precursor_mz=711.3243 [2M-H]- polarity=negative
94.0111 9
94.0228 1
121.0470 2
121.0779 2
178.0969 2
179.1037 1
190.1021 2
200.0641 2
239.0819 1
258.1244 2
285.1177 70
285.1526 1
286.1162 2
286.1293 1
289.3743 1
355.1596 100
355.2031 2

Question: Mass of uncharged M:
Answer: 356.1660
Question: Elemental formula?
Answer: C16H22F2N4O3
Question: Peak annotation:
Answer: 94.0111 C2H2F2NO-
Question: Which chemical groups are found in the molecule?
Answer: amide; alcohol; pyrrolidine; pyrazole
Question: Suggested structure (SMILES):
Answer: CNC(=O)C1CN(C(=O)C(F)(F)C2(O)CCC2)CC1c1cnn(C)c1
Question: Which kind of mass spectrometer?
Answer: Bruker timsTOF Pro 2
Question: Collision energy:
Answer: 20/40/60 eV combined
Question: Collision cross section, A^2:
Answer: 231.8
